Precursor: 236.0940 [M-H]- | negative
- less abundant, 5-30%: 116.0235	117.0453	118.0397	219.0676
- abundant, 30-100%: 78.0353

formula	C13H11N5
fragments	219.0676 C13H7N4-; 78.0353 C5H4N-
groups	pyridine
smiles	c1cncc(CNc2ccc3nccnc3n2)c1
instrument	Bruker timsTOF Pro 2
collision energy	40 eV
ccs	154.4
